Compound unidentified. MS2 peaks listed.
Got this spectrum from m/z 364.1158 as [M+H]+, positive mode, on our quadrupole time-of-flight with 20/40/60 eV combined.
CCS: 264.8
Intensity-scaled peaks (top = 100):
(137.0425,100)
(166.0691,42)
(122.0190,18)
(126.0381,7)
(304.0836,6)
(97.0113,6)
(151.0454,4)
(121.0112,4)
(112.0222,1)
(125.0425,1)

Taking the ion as [M+H]+, the neutral mass is 364.1158 - 1.0073 = 363.1085 Da.
Candidate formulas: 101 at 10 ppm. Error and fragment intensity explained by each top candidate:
C11H18ClF4N5O2 0.0 ppm, 100%
C14H22FN3O3S2 -0.4 ppm, 100%
C10H19F2N3O9 -1.1 ppm, 100%
C10H23Cl2N5O5 +2.5 ppm, 100%
C17H21N3O2S2 +2.8 ppm, 100%
Both C17H21N3O2S2 and C10H19F2N3O9 account for the product ions equally. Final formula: C17H21N3O2S2 (+2.8 ppm, RDBE 9).
Observed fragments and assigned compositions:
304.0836 C16H18NOS2+, loss of CH4N2O
166.0691 C9H12NS+, loss of C8H10N2O2S
151.0454 C8H9NS+, loss of C9H13N2O2S
137.0425 C8H9S+, loss of C9H13N3O2S
126.0381 C6H8NS+, loss of C11H14N2O2S
122.0190 C7H6S+, loss of C10H16N3O2S
97.0113 C5H5S+, loss of C12H17N3O2S
For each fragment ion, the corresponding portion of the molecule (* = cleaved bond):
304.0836 *C(CC(=O)N(C)Cc1ccc(SC)cc1)c1cccs1
166.0691 *N(C)Cc1ccc(SC)cc1
137.0425 *Cc1ccc(SC)cc1
126.0381 *CC(N*)c1cccs1
Hit: 3-(carbamoylamino)-N-methyl-N-{[4-(methylsulfanyl)phenyl]methyl}-3-(thiophen-2-yl)propanamide, C17H21N3O2S2, CSc1ccc(CN(C)C(=O)CC(NC(N)=O)c2cccs2)cc1
